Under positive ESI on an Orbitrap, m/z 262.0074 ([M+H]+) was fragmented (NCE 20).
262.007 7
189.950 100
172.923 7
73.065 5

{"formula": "C9H12BrNO3", "smiles": "CC(C)(CO)NC(=O)c1ccc(Br)o1"}
